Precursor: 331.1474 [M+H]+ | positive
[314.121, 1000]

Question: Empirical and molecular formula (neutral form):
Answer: C18H22N2O2S
Question: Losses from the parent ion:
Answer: H3N (ammonia) to 314.121
Question: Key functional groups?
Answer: amide, benzene ring, thiophene
Question: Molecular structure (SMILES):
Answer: Cc1c(Cc2ccccc2)sc(NC(=O)C(C)(C)C)c1C(N)=O
Question: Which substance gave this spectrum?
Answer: 5-benzyl-2-[(2,2-dimethylpropanoyl)amino]-4-methyl-3-thiophenecarboxamide
Question: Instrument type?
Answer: Orbitrap ID-X
Question: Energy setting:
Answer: NCE 20
